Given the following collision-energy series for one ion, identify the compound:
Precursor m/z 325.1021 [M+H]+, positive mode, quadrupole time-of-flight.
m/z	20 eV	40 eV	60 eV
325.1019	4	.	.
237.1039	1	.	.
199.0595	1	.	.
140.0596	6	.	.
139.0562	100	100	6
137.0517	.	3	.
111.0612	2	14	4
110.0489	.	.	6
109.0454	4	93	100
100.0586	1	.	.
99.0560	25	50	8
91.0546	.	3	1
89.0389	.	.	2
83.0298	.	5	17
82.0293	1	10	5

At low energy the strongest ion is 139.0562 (C8H8FO+), but at high energy 109.0454 (C7H6F+) outgrows it.
Major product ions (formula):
139.0562 C8H8FO+; 111.0612 C7H8F+; 109.0454 C7H6F+; 99.0560 C4H7N2O+; 83.0298 C5H4F+
Based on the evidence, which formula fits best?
C15H17FN2O3S
Structure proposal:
COc1ccc(F)cc1CSC(C)C(=O)Nc1cc(C)no1
